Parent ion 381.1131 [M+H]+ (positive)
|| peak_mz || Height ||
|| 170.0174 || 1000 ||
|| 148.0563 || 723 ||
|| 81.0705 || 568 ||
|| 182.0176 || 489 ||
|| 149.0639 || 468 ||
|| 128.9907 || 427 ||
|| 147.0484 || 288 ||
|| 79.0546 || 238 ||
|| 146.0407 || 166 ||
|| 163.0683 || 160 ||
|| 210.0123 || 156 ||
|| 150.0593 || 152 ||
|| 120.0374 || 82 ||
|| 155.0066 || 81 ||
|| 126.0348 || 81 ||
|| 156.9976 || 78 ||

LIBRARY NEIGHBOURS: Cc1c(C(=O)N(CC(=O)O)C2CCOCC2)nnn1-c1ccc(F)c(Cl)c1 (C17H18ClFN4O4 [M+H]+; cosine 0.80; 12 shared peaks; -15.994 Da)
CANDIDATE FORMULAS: C17H18ClFN4O3 (+1.8 ppm), C10H20F4N6OS2 (-4.7 ppm), C14H16N6O7 (-5.8 ppm), C11H25O12P (-6.7 ppm); 160 CHNOPSFCl formulas within 10 ppm
FORMULA: C17H18ClFN4O3
FRAGMENTS: 128.9907 C6H3ClF+, 81.0705 C6H9+, 79.0546 C6H7+
RDBE: 10
SMILES: Cc1c(C(=O)NC2CCC(C(=O)O)CC2)nnn1-c1ccc(F)c(Cl)c1
INSTRUMENT: Bruker timsTOF Pro 2
COLLISION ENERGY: 60 eV
CCS: 197.8
